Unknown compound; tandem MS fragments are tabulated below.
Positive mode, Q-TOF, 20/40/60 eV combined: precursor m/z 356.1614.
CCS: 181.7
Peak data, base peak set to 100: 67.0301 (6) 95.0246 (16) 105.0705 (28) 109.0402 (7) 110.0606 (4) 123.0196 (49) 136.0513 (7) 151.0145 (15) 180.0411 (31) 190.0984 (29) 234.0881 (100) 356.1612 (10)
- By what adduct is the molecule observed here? [M+H]+
- Give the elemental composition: C19H21N3O4
- Resolved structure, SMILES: n1cc(C(=O)O)ncc1C(=O)N1CCC(OCCc2ccccc2)CC1
